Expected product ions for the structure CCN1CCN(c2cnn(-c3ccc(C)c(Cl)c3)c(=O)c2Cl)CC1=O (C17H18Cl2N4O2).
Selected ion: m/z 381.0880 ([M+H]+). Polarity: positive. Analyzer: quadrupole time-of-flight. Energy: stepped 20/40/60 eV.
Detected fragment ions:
m/z;intensità;assegnazione
72.0808;37;C4H10N+
77.0385;40;C6H5+
100.0758;63;C5H10NO+
104.0495;40;
113.0155;35;C6H6Cl+
125.0155;119;C7H6Cl+
138.1033;41;
140.0265;143;
212.0595;33;
219.0322;30;C11H8ClN2O+
255.0087;25;C11H9Cl2N2O+
282.0212;27;C12H10Cl2N3O+
296.0362;26;C13H12Cl2N3O+
317.1152;61;C16H18ClN4O+
381.0881;999;C17H19Cl2N4O2+
